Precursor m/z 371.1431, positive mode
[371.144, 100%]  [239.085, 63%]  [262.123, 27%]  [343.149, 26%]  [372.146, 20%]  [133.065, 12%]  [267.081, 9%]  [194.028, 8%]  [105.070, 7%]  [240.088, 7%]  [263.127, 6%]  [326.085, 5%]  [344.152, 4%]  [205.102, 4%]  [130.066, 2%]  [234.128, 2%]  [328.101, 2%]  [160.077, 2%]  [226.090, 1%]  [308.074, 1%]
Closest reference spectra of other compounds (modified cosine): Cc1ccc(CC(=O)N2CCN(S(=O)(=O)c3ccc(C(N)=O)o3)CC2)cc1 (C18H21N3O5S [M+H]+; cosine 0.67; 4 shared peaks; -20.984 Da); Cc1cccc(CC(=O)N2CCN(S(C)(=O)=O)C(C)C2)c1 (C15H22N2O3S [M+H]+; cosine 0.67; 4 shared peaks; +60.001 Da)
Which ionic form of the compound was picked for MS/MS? [M+H]+
Give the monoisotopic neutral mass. 370.1351
Predicted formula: C20H22N2O3S
Any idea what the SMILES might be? CN(C)S(=O)(=O)c1cccc2c1CCN(C(=O)C1Cc3ccccc31)C2
Instrument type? Bruker timsTOF Pro 2
CE: 20 eV
Collision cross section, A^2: 189.0
